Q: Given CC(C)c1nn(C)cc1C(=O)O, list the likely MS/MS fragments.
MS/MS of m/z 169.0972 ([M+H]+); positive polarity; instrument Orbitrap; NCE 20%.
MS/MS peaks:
n | m/z (Th) | INTENSITY | annotation
----- | ----- | ----- | -----
1 | 83.060 | 8 | C4H7N2+
2 | 95.024 | 2 | C4H3N2O+
3 | 109.039 | 4 | C5H5N2O+
4 | 109.076 | 3 | C6H9N2+
5 | 113.034 | 3 | C4H5N2O2+
6 | 127.050 | 38 | C5H7N2O2+
7 | 169.097 | 100 | C8H13N2O2+
